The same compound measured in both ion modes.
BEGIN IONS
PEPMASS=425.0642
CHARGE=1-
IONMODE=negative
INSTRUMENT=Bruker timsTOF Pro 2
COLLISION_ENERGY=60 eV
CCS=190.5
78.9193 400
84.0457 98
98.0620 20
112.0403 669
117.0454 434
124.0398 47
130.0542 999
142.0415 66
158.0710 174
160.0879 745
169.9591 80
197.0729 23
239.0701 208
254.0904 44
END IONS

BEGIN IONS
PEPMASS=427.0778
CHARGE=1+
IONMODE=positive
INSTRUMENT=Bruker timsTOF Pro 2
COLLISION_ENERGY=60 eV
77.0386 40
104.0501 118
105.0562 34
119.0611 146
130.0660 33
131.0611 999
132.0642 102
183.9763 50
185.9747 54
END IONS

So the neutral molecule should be 426.0715 from 425.0642 as [M-H]-, 426.0705 from 427.0778 as [M+H]+.
Question: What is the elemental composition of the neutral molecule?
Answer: C20H19BrN4O2
Question: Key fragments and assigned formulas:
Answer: from the [M+H]+ precursor, 183.9763 C7H7BrN+, 131.0611 C8H7N2+, 119.0611 C7H7N2+, 104.0501 C7H6N+, 77.0386 C6H5+
Question: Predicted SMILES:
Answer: c1ccc2nc(CN(C)C(=O)C3CC(=O)N(c4cccc(Br)c4)C3)[nH]c2c1
Question: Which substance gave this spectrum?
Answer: N-[(1H-1,3-benzodiazol-2-yl)methyl]-1-(3-bromophenyl)-N-methyl-5-oxopyrrolidine-3-carboxamide
